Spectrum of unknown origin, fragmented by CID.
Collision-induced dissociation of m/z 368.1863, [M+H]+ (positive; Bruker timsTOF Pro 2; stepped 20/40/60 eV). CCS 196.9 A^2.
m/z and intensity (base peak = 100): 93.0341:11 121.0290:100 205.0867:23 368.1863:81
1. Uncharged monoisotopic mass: 367.1784
2. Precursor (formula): C22H26NO4+
3. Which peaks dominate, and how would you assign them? 205.0867 C12H13O3+; 121.0290 C7H5O2+; 93.0341 C6H5O+
4. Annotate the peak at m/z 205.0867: C12H13O3+
5. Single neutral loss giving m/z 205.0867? C10H13NO
6. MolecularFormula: C22H25NO4
7. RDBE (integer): 11
8. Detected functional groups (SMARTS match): amide, alcohol, benzene ring, pyrrolidine
9. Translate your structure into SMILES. C1CC(Oc2ccc(C(=O)N3CC(O)CC3c3ccccc3)cc2)CCO1
